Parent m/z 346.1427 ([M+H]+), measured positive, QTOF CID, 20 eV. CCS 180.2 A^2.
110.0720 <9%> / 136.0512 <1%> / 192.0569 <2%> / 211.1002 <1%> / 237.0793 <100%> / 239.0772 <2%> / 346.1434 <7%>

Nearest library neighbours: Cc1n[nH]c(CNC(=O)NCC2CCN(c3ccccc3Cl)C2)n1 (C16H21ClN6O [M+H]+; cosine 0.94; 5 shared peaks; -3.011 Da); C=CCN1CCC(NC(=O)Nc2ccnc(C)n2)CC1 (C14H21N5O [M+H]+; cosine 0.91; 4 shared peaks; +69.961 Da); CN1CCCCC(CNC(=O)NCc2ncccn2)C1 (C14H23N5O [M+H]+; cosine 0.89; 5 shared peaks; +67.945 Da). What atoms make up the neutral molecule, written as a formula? C17H20ClN5O. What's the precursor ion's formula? C17H21ClN5O+. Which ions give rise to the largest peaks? 237.0793 C12H14ClN2O+; 110.0720 C5H8N3+. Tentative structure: O=C(NCc1cnccn1)NCC1CCN(c2ccc(Cl)cc2)C1. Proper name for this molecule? 3-{[1-(4-chlorophenyl)pyrrolidin-3-yl]methyl}-1-[(pyrazin-2-yl)methyl]urea.
